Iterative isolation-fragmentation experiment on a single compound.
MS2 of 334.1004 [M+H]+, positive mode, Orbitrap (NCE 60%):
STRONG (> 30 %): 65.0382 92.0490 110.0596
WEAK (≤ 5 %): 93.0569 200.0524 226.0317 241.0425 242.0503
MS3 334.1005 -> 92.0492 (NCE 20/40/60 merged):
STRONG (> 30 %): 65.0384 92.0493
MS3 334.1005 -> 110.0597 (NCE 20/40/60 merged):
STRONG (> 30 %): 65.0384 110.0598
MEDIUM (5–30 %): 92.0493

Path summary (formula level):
C19H16N3OS+ -(C13H10N2OS)-> C6H6N+
Question: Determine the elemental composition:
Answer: C19H15N3OS
Question: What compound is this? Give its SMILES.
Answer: c1cc(-c2csc3c(=O)n(Cc4ccccn4)cnc23)ccc1C
Question: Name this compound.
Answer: 7-(4-METHYLPHENYL)-3-[(PYRIDIN-2-YL)METHYL]-3H,4H-THIENO[3,2-D]PYRIMIDIN-4-ONE
